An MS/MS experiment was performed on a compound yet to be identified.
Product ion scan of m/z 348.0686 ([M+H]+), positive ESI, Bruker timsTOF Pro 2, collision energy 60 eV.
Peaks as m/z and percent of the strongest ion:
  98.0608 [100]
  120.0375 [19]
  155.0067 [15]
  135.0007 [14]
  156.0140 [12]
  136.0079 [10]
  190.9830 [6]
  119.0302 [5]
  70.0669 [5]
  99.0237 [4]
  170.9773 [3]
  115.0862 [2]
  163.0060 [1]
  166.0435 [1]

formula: C14H16Cl2FN3O2
smiles: CC(NC(=O)NC1CC(=O)N(C)C1)c1cc(F)c(Cl)cc1Cl
